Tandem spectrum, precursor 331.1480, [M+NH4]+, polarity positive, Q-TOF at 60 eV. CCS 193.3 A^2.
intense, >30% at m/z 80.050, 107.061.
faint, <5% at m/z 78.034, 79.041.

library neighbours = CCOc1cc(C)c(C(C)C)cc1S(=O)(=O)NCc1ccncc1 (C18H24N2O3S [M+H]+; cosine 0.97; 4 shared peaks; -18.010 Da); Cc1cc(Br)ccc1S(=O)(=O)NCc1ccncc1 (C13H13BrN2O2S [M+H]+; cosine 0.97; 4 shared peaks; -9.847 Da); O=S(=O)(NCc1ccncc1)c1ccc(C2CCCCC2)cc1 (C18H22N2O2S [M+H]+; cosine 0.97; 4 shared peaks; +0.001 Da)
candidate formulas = C13H14F3N5O (-2.8 ppm), C10H18ClF2N5O2 (+7.9 ppm), C13H17F2N5S (-9.9 ppm); 42 CHNOPSFCl formulas within 10 ppm
formula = C13H14F3N5O
smiles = COC1CN(c2cc(C(F)(F)F)ccn2)CC1c1c[nH]nn1
